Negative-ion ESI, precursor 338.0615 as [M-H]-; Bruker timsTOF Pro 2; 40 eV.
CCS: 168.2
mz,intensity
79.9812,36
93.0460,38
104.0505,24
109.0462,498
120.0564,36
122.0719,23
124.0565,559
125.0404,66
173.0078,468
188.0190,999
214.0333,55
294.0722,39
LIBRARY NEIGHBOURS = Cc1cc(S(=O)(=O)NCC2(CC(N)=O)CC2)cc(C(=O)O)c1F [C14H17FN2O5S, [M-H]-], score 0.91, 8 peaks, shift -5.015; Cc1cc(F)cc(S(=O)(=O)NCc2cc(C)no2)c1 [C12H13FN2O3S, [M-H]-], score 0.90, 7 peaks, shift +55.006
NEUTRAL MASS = 339.0689
FORMULA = C14H14FN3O4S
FRAGMENTS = 294.0722 C13H13FN3O2S-, 188.0190 C7H7FNO2S-, 173.0078 C7H6FO2S-, 109.0462 C7H6F-, 93.0460 C5H5N2-
GROUPS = carboxylic acid; sulfonamide; benzene ring; pyrazole; aryl fluoride
SMILES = Cc1ccc(S(=O)(=O)N2CC(c3cc(C(=O)O)[nH]n3)C2)cc1F
